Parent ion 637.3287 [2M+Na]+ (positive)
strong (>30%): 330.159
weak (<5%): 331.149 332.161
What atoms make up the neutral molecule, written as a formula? C16H22FN3O2
Which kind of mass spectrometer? Bruker timsTOF Pro 2
Which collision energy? 20/40/60 eV combined
Collision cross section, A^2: 251.6
